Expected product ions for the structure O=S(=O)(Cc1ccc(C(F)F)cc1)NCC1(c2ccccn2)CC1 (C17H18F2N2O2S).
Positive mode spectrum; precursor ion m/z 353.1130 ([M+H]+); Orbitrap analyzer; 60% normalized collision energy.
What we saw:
91.0541 517 C7H7+
117.0572 999 C8H7N+
121.0447 55 C8H6F+
130.0650 39 C9H8N+
132.0808 306 C9H10N+
133.0759 35 C8H9N2+
141.0511 847 C8H7F2+
176.0946 32
